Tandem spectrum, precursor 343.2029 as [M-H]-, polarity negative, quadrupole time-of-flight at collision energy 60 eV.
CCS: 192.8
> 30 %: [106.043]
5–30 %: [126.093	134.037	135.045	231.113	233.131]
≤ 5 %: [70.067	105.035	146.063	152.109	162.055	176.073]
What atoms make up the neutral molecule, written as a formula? C20H28N2O3
Best-matching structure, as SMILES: Cc1cc(C(=O)N2CCCN(C(=O)CC3CCCC3)CC2)ccc1O
